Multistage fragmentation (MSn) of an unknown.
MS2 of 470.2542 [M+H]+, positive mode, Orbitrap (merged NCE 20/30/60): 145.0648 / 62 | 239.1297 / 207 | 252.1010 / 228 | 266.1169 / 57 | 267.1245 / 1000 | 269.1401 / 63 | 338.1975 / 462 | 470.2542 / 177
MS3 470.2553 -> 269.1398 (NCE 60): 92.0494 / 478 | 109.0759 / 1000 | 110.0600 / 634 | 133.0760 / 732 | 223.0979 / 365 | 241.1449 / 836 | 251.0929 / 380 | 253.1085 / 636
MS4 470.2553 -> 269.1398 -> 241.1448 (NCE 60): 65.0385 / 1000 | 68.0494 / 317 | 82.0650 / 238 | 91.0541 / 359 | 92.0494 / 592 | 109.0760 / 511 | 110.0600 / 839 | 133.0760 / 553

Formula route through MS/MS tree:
C28H32N5O2+ -(C13H15NO)-> C15H17N4O+ -(CO)-> C14H17N4+
1. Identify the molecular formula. C28H31N5O2
2. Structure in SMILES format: CC1(C)C(=O)N(C2CCc3c(O)cccc32)c2nc(Nc3cccc(CN4CCCC4)c3)ncc21
